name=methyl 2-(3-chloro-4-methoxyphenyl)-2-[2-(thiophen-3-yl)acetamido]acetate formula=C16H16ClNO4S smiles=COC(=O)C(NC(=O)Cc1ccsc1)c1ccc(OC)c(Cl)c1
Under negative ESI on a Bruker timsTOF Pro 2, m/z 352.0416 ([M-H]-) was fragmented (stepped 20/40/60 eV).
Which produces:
151.9909	100
304.9935	83
320.0158	52
276.9968	6
337.0187	6
352.0427	5
303.9849	5
154.0061	4
278.0046	3
276.0255	3
116.0134	2
